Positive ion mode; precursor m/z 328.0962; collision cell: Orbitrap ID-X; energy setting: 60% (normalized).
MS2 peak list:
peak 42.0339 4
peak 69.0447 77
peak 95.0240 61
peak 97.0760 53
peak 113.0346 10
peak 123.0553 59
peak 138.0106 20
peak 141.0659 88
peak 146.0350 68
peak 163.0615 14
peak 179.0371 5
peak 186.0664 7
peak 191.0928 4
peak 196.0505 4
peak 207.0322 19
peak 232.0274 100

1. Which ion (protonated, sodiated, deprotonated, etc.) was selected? [M+H]+
2. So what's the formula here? C16H14ClN5O
3. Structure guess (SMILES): CCn1ccc(C(=O)Nc2cnc(-c3cccc(Cl)c3)nc2)n1
